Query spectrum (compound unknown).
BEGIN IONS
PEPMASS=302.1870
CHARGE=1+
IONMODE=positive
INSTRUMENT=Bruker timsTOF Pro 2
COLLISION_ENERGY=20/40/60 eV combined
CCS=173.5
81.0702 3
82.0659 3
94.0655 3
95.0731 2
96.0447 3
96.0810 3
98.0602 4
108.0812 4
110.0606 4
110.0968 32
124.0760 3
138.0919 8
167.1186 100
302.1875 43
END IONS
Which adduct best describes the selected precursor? [M+H]+
Key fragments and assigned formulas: 167.1186 C9H15N2O+; 138.0919 C8H12NO+; 124.0760 C7H10NO+; 110.0968 C7H12N+; 110.0606 C6H8NO+; 108.0812 C7H10N+; 98.0602 C5H8NO+; 96.0810 C6H10N+
What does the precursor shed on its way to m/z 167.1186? C8H9NO
Write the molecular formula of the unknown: C17H23N3O2
Identify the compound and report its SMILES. O=C1C2CCCN(CC(=O)N(C)c3ccccc3)C2CN1C
